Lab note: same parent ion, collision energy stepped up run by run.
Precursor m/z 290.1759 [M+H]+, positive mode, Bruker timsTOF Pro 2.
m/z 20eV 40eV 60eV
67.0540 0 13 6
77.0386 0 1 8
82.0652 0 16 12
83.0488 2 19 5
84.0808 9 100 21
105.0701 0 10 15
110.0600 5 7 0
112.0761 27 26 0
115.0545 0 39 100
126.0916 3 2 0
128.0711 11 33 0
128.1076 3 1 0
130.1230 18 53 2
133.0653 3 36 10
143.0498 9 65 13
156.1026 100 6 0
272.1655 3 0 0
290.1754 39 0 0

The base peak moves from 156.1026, C8H14NO2+, at the lowest energy to 115.0545, C9H7+, at the highest.
Question: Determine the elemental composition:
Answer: C17H23NO3
Question: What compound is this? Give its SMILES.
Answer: CCOCC1CCN(C(=O)C2(O)Cc3ccccc3C2)C1
